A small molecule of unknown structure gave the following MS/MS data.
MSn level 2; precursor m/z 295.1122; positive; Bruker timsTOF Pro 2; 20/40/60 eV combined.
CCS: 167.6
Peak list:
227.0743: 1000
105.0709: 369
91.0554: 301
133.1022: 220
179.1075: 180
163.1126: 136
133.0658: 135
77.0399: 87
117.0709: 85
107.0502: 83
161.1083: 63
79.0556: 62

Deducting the [M+H]+ adduct from the precursor gives 295.1122 - 1.0073 = 294.1049 Da.
Of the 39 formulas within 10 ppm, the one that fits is C14H18N2O3S (+3.8 ppm, RDBE 7).
Peak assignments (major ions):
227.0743 C11H15O3S+, loss of C3H4N2
163.1126 C11H15O+, loss of C3H4N2O2S
133.1022 C10H13+, loss of C4H6N2O3S
117.0709 C9H9+, loss of C5H10N2O3S
107.0502 C7H7O+, loss of C7H12N2O2S
91.0554 C7H7+, loss of C7H12N2O3S
77.0399 C6H5+, loss of C8H14N2O3S; phenyl
Annotated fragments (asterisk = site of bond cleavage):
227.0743 *S(=O)(=O)c1ccc(OC)c(C(C)(C)C)c1
163.1126 *c1ccc(OC)c(C(C)(C)C)c1
133.1022 *c1ccc(*)c(C(C)(C)C)c1
107.0502 *c1ccc(OC)c(*)c1
The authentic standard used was 1-(3-tert-butyl-4-methoxybenzenesulfonyl)-1H-pyrazole, C14H18N2O3S, SMILES COc1ccc(S(=O)(=O)n2cccn2)cc1C(C)(C)C.
